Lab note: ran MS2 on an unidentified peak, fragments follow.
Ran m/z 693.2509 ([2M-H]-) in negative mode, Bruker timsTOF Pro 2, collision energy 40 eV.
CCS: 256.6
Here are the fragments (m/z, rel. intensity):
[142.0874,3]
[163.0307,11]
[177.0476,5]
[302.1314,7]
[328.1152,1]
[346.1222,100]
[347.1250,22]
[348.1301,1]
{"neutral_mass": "347.1281", "fragments": "302.1314 C16H17FN3O2-, 163.0307 C8H4FN2O-", "formula": "C17H18FN3O4", "rdbe": "10", "groups": "carboxylic acid; amide; benzene ring; pyrimidine; aryl fluoride", "smiles": "O=C(Cn1cnc2ccc(F)cc2c1=O)NC1(C(=O)O)CCCCC1"}
